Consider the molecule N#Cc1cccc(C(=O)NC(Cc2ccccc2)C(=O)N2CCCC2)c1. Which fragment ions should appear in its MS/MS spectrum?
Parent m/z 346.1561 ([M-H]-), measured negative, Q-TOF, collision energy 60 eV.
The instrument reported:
strong (>30%): 102.0339 113.0271 116.0494 139.0300 141.0458 156.0333
medium (5-30%): 117.0336 140.0376
